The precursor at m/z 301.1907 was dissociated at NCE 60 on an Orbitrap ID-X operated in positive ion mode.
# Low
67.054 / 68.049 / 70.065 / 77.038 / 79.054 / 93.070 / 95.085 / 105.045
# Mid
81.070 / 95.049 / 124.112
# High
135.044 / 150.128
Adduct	[M+H]+
Formula	C18H24N2O2
Smiles	COc1ccccc1C(=O)N1CC(N2CC3CCCC3C2)C1
